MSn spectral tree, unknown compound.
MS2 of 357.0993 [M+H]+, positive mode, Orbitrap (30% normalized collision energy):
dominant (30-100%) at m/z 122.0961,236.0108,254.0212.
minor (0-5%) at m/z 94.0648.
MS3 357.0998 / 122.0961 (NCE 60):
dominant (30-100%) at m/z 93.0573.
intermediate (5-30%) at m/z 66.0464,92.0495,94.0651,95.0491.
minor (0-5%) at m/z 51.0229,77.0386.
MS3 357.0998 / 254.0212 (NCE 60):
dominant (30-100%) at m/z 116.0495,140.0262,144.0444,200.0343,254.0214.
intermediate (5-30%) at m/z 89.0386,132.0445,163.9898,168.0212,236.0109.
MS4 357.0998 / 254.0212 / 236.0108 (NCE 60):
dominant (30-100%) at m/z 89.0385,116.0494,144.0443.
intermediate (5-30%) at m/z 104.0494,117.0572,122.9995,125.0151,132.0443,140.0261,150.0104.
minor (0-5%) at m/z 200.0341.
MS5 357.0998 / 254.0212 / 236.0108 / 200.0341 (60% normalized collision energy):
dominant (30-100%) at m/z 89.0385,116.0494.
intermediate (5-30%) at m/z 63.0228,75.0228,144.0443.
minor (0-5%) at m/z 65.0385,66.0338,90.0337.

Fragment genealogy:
C19H18ClN2O3+, minus C11H6ClNO3 gives C8H12N+
1. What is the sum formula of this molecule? C19H17ClN2O3
2. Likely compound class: Benzene and substituted derivatives / Anilides
3. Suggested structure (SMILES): CCN(C(=O)c1c(O)c2c(Cl)cccc2n(C)c1=O)c1ccccc1
4. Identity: Laquinimod
